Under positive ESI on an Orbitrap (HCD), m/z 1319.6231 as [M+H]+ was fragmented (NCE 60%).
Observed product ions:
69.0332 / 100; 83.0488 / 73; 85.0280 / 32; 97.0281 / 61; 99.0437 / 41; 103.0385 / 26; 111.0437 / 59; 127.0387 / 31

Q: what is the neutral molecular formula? C63H98O29
Candidate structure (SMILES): CC1OC2OC3C(OCC(O)C3O)OC(=O)C34CCC(C)(C)CC3C3=CCC5C6(C)CC(O)C(OC7OC(CO)C(O)C(O)C7OC7OCC(OC(=O)CC(C)(O)CC(=O)OC1C(OC1OCC(O)C(O)C1O)C2O)C(O)C7O)C(C)(CO)C6CCC5(C)C3(C)CC4
Can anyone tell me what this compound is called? Tubeimoside I
Usual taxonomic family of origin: Cucurbitaceae
